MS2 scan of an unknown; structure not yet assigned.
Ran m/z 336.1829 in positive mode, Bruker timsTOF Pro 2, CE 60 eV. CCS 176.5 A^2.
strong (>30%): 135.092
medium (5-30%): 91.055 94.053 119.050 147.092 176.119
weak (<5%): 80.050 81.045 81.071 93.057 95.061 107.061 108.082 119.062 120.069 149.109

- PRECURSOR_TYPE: [M+H]+
- Give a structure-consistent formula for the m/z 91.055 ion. C7H7+
- Anyone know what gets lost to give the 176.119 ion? C9H8N2O
- Assigned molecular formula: C19H21N5O
- Structural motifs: tertiary amine, benzene ring, imidazole
- Can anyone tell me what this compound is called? 2-({1-cyclopropyl-1H,4H,5H,6H,7H-imidazo[4,5-c]pyridin-5-yl}methyl)-5-(4-methylphenyl)-1,3,4-oxadiazole
- Enter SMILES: Cc1ccc(-c2nnc(CN3CCc4c(ncn4C4CC4)C3)o2)cc1
